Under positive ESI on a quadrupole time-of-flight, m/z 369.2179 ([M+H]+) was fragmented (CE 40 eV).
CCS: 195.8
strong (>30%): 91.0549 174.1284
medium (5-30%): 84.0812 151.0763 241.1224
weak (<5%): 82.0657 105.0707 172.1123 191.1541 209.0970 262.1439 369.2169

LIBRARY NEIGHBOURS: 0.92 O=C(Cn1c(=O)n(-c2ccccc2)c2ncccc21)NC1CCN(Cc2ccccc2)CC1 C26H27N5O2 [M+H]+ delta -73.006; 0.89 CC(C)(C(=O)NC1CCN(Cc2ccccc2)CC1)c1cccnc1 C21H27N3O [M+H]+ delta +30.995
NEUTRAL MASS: 368.2100
CANDIDATE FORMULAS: C16H34Cl2N4O (-0.9 ppm), C22H28N2O3 (+1.7 ppm), C12H29FN8O2S (-3.3 ppm), C17H26F2N6O (-8.1 ppm), C27H28O (-9.2 ppm); 47 CHNOPSFCl formulas within 10 ppm
FORMULA: C22H28N2O3
PRECURSOR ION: C22H29N2O3+
SMILES: C1(NC(=O)Cc2ccc(OC)c(OC)c2)CCN(Cc2ccccc2)CC1
